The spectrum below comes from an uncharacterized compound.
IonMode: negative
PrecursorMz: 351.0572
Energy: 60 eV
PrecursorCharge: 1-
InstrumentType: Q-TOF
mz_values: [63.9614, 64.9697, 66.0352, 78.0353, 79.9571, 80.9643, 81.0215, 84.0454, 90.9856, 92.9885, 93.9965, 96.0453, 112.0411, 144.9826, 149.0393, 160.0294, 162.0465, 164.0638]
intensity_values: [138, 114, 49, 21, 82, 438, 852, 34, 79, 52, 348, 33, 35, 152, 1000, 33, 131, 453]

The [M-H]- assignment implies a neutral mass of 351.0572 + 1.0073 = 352.0645 Da.
Of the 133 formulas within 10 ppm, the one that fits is C14H13FN4O4S (+0.9 ppm, RDBE 10).
Explaining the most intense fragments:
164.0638 C8H7FN3-, loss of C6H5NO4S
162.0465 C8H5FN3-, loss of C6H7NO4S
93.9965 CH4NO2S-, loss of C13H8FN3O2
64.9697 HO2S-, loss of C14H11FN4O2
63.9614 O2S-, loss of C14H12FN4O2
Pieces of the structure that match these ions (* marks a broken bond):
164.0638 *Nc1nc2cc(F)ccc2n1C
162.0465 *Nc1nc2cc(F)ccc2n1C
93.9965 *S(=O)(=O)NC
Our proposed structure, c1cc2c(cc1F)nc(NC(=O)c1ccc(S(=O)(=O)NC)o1)n2C, matches the formula C14H13FN4O4S.
